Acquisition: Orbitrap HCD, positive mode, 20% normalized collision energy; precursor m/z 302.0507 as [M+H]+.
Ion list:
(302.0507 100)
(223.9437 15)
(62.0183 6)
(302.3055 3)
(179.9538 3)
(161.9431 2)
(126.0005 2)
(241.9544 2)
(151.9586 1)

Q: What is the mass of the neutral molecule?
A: 301.0434
Q: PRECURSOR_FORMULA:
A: C13H9FN5OS+
Q: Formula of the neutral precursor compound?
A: C13H8FN5OS
Q: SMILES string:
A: Cc1cc(-c2nn3c(-c4cccc(F)c4)nnc3s2)no1
